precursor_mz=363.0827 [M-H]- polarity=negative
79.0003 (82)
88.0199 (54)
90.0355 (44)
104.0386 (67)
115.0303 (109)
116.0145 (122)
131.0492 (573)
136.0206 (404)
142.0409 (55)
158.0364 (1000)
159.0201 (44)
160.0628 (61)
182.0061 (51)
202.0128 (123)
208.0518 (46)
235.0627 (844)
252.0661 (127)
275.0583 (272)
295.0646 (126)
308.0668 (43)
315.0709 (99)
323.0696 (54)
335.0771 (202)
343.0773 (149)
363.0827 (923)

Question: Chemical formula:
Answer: C15H11F3N6O2
Question: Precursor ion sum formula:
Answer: C15H10F3N6O2-
Question: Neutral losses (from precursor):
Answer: FH (hydrogen fluoride) to 343.0773
Question: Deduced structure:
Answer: O=C(Nc1cccc(-n2cnnn2)c1)c1cccnc1OCC(F)(F)F
Question: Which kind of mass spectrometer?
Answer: Bruker timsTOF Pro 2
Question: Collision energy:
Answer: 20/40/60 eV combined
Question: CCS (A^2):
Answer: 180.1
